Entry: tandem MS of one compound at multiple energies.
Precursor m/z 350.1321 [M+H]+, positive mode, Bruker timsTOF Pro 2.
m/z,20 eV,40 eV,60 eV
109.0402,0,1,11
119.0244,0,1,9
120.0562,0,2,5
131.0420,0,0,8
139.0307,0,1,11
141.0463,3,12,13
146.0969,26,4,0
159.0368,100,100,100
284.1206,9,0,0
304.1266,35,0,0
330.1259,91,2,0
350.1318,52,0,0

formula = C17H17F2N3O3
smiles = Cn1ncc(C(=O)N2CCC(C(=O)O)(c3ccccc3)C2)c1C(F)F
